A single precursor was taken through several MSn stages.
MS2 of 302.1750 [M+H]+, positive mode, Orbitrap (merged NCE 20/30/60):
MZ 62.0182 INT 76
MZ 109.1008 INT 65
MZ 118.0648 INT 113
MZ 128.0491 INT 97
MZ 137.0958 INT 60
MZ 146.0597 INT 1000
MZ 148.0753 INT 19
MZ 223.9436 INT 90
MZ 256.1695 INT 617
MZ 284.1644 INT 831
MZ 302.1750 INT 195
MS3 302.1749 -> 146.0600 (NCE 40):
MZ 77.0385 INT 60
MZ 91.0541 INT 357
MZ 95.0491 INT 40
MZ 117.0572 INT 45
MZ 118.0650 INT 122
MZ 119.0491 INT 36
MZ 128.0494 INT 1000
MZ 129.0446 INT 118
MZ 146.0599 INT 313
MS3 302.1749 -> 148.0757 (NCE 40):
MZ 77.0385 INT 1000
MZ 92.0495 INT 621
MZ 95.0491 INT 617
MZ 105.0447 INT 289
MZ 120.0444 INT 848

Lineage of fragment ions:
C18H24NO3+ -(C9H16O2)-> C9H8NO+
C18H24NO3+ -(C9H14O2)-> C9H10NO+
formula	C18H23NO3
class	Indoles and derivatives
smiles	CC1(C(=O)O)CCC(C(=O)N2CCc3ccccc32)C1(C)C
name	3-(2,3-dihydro-1H-indol-1-ylcarbonyl)-1,2,2-trimethylcyclopentanecarboxylic acid
